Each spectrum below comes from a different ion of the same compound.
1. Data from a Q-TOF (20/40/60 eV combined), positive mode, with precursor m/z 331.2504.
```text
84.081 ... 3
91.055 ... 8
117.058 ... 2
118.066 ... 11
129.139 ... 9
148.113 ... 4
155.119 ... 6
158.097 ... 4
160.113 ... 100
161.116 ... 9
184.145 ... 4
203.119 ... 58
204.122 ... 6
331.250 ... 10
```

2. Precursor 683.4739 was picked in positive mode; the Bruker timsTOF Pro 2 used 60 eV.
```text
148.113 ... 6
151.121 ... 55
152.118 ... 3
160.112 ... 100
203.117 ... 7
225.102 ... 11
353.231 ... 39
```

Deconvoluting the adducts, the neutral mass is 330.2431 from 331.2504 as [M+H]+, 330.2423 from 683.4739 as [2M+Na]+.
1. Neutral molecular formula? C19H30N4O
2. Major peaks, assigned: from the [2M+Na]+ precursor, 353.231 C19H30N4NaO+; 225.102 C14H13N2O+; 203.117 C12H15N2O+; 160.112 C11H14N+; 151.121 C7H16N2Na+
3. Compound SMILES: CN(C)C1CCCN(C(=O)NCc2ccccc2N2CCCC2)C1
